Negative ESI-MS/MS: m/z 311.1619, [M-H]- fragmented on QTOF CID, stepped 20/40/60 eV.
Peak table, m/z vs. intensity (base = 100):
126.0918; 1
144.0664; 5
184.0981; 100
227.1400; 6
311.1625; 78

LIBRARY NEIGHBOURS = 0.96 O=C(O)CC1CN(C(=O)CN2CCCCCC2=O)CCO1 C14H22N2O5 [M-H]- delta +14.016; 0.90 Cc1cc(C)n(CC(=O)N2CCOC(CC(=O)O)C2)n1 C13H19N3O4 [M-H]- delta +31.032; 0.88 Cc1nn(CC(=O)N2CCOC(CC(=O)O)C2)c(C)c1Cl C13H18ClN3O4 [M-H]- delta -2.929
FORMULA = C15H24N2O5
FRAGMENTS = 227.1400 C11H19N2O3-, 184.0981 C9H14NO3-, 144.0664 C6H10NO3-
SMILES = O=C(O)CC1CN(C(=O)CN2CCCCCCC2=O)CCO1
